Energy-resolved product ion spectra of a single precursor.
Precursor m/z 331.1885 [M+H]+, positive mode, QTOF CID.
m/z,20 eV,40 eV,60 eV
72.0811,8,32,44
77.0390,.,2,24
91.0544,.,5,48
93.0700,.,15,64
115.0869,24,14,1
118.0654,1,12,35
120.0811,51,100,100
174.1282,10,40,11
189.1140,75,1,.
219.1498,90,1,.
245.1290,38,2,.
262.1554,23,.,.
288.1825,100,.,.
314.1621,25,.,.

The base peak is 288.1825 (C15H22N5O+) when the collision energy is low and 120.0811 (C8H10N+) when it is high.
- Best-fit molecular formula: C16H22N6O2
- 2D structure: CC(C)C(NC(N)=O)C(=O)NCc1ccccc1Cn1cncn1
